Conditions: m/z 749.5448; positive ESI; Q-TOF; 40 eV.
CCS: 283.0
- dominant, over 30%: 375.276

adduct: [2M+H]+
neutral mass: 374.2682
formula: C21H34N4O2
fragments: 375.276 C21H35N4O2+
